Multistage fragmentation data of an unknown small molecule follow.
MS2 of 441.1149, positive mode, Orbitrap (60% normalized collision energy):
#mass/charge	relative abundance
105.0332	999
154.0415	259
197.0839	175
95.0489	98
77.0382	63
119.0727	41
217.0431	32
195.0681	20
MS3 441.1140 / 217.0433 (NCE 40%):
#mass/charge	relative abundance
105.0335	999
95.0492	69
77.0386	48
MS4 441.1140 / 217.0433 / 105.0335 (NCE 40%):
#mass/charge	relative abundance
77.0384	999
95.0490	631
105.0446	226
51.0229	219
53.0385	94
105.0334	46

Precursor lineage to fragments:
C22H22ClN4O2S+, minus C11H13ClN2O gives C11H9N2OS+, minus C4H4N2S gives C7H5O+
Adduct	[M+H]+
Formula	C22H21ClN4O2S
Smiles	O=C(Nc1nc(CC(=O)N2CCN(c3ccccc3Cl)CC2)cs1)c1ccccc1
